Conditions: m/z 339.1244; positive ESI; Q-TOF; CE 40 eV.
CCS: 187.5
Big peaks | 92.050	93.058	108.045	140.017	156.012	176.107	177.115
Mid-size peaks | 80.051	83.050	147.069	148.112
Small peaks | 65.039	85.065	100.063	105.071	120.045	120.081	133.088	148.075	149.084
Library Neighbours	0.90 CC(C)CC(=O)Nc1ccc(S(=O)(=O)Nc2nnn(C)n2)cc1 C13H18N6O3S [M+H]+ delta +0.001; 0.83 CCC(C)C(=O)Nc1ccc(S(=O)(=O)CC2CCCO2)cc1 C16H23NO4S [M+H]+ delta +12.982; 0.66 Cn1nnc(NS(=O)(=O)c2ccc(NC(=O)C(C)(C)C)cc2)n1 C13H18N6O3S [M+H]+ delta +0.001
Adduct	[M+H]+
Candidate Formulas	C13H18N6O3S (+3.0 ppm), C12H19F5O5 (+5.5 ppm), C13H20F6OS (+9.5 ppm); 76 CHNOPSFCl formulas within 10 ppm
Formula	C13H18N6O3S
Rdbe	8
Smiles	CCC(C)C(=O)Nc1ccc(S(=O)(=O)Nc2nnn(C)n2)cc1
